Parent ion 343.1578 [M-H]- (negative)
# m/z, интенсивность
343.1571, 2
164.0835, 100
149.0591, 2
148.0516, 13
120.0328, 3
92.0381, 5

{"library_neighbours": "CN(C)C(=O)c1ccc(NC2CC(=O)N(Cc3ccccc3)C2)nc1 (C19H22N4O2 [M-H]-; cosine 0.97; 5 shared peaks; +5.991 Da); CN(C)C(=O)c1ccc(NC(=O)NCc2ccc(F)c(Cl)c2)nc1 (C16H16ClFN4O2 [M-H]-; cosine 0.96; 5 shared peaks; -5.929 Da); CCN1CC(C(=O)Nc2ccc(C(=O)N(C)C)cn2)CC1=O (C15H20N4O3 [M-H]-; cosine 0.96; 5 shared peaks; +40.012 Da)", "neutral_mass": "344.1649", "formula": "C18H21FN4O2", "fragments": "148.0516 C7H6N3O-, 120.0328 C6H4N2O-, 92.0381 C5H4N2-", "rdbe": "10", "smiles": "Cc1cc(F)ccc1C(C)NC(=O)Nc1ccc(C(=O)N(C)C)cn1", "instrument": "Bruker timsTOF Pro 2", "collision_energy": "stepped 20/40/60 eV", "ccs": "191.5"}
